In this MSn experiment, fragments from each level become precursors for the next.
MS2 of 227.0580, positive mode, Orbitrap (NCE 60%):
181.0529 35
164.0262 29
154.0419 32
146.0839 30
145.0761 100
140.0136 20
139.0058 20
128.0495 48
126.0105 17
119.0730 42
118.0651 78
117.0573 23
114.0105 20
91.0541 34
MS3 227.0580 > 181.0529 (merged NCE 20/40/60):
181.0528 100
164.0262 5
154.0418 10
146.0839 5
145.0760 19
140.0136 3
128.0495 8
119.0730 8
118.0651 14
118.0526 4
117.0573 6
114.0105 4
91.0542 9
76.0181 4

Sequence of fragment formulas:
C10H12ClN2O2+ -(CH2O2)-> C9H10ClN2+
1. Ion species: [M+H]+
2. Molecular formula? C10H11ClN2O2
3. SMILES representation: O=C(O)c1ccc(Cl)c(N2CCCC2)n1
